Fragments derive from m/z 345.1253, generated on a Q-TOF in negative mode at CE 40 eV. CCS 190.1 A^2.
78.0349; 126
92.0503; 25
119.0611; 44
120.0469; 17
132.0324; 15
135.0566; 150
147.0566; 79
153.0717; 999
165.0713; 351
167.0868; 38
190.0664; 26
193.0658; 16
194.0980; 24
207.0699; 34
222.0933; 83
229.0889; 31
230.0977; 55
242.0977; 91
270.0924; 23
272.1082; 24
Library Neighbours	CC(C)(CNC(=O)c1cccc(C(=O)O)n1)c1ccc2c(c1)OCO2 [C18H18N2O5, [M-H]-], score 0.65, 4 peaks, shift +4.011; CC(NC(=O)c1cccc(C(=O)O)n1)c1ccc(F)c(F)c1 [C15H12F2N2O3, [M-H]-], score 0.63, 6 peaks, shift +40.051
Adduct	[M-H]-
Formula	C21H18N2O3
Fragments	222.0933 C15H12NO-; 165.0713 C13H9-; 153.0717 C12H9-; 135.0566 C7H7N2O-; 78.0349 C5H4N-
Rdbe	14
Groups	carboxylic acid; amide; benzene ring; pyridine
Smiles	c1(-c2ccccc2CN(C)C(=O)c2ccc(C(=O)O)cn2)ccccc1
